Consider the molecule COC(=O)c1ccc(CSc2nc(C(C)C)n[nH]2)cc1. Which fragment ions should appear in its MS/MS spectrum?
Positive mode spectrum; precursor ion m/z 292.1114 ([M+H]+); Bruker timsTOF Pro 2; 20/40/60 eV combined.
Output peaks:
abundant, >30% | 121.065, 149.060
less abundant, 5-30% | 77.039, 78.046, 90.046, 91.054, 118.041, 260.086, 292.112
low abundance, <5% | 89.039, 106.042, 143.052
CCS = 166.6
